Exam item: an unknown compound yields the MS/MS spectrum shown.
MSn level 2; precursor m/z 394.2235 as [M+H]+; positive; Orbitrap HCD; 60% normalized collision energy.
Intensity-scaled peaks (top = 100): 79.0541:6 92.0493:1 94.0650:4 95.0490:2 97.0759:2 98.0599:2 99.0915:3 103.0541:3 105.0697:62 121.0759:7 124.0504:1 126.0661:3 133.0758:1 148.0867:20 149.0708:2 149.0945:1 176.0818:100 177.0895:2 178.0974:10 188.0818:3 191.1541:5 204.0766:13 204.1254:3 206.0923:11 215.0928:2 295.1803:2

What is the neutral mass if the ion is [M+H]+? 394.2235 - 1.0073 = 393.2162 Da.
The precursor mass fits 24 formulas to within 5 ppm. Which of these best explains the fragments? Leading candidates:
C22H27N5O2 -0.6 ppm, 100%
C19H28FN5O3 -3.5 ppm, 99%
C20H32N3O3P -4.8 ppm, 99%
C22H27N5O2 explains the most fragment signal, so it is taken as the formula (-0.6 ppm, 12 rings plus double bonds).
Major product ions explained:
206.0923 C10H12N3O2+, loss of C12H16N2
204.0766 C10H10N3O2+, loss of C12H18N2
191.1541 C12H19N2+, loss of C10H9N3O2
178.0974 C9H12N3O+, loss of C13H16N2O
176.0818 C9H10N3O+, loss of C13H18N2O
148.0867 C8H10N3+, loss of C14H18N2O2
121.0759 C7H9N2+, loss of C15H19N3O2
105.0697 C8H9+, loss of C14H19N5O2
79.0541 C6H7+, loss of C16H21N5O2
Assigned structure Cc1nc2cc(=O)[nH]n2c(C)c1CC(=O)N1CCN(CCc2ccccc2)CC1; molecular formula C22H27N5O2.
